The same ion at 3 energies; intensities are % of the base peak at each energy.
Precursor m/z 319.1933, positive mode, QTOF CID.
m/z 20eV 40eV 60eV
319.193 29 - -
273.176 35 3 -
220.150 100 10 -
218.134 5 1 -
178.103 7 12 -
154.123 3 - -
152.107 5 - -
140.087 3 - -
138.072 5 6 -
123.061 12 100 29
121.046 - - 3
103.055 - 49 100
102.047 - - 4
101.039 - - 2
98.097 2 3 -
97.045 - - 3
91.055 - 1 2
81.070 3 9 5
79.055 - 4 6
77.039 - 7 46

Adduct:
[M+H]+
Interpreted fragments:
220.150 C14H19FN+, 178.103 C11H13FN+, 123.061 C8H8F+, 77.039 C6H5+
What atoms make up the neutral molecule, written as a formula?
C17H23FN4O
What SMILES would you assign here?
OCc1cn(C2CCCCC2NCCc2ccccc2F)nn1
